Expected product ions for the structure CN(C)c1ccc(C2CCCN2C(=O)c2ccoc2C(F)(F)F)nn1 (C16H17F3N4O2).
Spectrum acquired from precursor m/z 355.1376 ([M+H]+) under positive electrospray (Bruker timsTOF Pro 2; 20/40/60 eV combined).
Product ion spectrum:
s [> 30 %] | 176.1189	355.1386
m [5–30 %] | 118.0567	131.0608	132.0722	133.0771	161.0950	174.1032
CCS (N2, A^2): 175.1
